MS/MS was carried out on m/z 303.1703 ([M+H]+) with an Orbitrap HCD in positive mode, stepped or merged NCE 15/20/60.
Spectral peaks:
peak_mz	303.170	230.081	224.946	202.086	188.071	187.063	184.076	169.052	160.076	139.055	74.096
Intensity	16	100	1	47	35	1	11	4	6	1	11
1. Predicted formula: C17H22N2O3
2. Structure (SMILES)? CCCN(C)C(=O)CCc1cc2cc(OC)ccc2[nH]c1=O
